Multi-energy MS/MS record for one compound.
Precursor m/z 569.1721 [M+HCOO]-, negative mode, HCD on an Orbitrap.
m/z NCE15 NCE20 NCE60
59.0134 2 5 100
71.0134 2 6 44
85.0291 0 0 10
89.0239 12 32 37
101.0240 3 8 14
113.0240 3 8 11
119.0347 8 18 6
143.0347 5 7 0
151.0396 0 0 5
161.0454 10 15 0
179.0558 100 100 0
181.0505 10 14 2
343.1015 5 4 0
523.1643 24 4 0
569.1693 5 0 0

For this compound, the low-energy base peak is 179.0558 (C6H11O6-) and the high-energy base peak is 59.0134 (C2H3O2-).
1. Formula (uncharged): C21H32O15
2. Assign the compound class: Prenol lipids / Terpene glycosides
3. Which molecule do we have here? Melittoside
4. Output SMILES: OCC1=CC(O)C2(OC3OC(CO)C(O)C(O)C3O)C=COC(OC3OC(CO)C(O)C(O)C3O)C12
5. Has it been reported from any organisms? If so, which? Rehmannia glutinosa, Volkameria inermis, Plantago subulata, Plantago media and 21 more
